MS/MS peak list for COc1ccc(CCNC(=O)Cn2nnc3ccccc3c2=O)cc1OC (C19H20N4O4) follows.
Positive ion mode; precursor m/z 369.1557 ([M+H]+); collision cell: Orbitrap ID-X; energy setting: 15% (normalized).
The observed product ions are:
105.0335|4 (C7H5O+)
120.0444|20
150.0676|4 (C9H10O2+)
165.0910|100 (C10H13O2+)
194.1177|12 (C11H16NO2+)
252.1019|5
267.1017|22
281.1284|4
284.1281|4
297.0997|4
309.1236|8
341.1492|8
